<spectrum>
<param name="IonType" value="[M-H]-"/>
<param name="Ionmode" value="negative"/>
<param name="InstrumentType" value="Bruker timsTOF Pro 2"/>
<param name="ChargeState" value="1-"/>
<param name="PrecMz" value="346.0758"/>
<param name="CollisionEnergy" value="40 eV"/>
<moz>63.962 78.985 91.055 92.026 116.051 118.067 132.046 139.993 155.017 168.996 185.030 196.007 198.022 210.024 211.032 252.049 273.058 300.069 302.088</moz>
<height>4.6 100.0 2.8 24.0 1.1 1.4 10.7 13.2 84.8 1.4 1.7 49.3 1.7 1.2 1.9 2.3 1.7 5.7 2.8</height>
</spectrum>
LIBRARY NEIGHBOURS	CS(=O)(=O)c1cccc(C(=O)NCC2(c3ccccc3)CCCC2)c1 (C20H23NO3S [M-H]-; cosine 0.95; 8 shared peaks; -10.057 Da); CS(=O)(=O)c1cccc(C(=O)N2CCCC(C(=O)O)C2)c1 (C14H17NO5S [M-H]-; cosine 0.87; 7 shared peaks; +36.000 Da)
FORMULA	C17H17NO5S
FRAGMENTS	196.007 C8H6NO3S-; 155.017 C7H7O2S-; 78.985 CH3O2S-
SMILES	CS(=O)(=O)c1cccc(C(=O)NC(Cc2ccccc2)C(=O)O)c1
